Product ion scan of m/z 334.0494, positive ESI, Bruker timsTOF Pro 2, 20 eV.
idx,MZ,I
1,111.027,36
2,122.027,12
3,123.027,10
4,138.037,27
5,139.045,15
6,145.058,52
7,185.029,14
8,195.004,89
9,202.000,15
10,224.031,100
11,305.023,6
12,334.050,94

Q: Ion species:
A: [M+H]+
Q: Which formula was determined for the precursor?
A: C12H14F2N3O2S2+
Q: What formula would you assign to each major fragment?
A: 224.031 C9H10N3S2+; 202.000 C7H8NO2S2+; 195.004 C5H5F2N2O2S+; 139.045 C7H9NS+; 138.037 C7H8NS+
Q: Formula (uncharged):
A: C12H13F2N3O2S2
Q: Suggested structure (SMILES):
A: O=S(=O)(c1cnn(CC(F)F)c1)N1CCc2sccc2C1
